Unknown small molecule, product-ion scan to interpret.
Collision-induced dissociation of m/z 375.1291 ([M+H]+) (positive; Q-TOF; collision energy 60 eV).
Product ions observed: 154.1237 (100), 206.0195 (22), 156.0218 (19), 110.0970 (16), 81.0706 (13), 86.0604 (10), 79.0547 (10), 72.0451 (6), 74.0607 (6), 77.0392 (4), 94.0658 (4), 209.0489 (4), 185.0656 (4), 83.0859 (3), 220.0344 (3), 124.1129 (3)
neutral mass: 374.1209
precursor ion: C17H22ClF2N2O3+
formula: C17H21ClF2N2O3
rdbe: 7
groups: amide; tertiary amine; benzene ring; morpholine; aryl chloride
smiles: O=C(CN1CCOC2CCCCC21)Nc1ccc(OC(F)F)c(Cl)c1
